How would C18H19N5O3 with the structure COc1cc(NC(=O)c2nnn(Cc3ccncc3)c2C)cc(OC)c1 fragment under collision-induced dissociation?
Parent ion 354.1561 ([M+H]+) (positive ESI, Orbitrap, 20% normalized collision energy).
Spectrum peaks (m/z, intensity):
| m/e | Intensity |
| :-: | :-: |
| 80.049 | 7 |
| 92.049 | 37 |
| 93.057 | 47 |
| 107.060 | 11 |
| 120.044 | 17 |
| 133.076 | 100 |
| 145.076 | 9 |
| 147.092 | 18 |
| 154.086 | 19 |
| 173.071 | 27 |
| 192.102 | 13 |
| 219.088 | 33 |
| 219.113 | 8 |
| 234.100 | 41 |
| 267.137 | 7 |
| 295.132 | 7 |
| 298.155 | 17 |
| 311.127 | 46 |
| 326.150 | 12 |
| 354.156 | 74 |
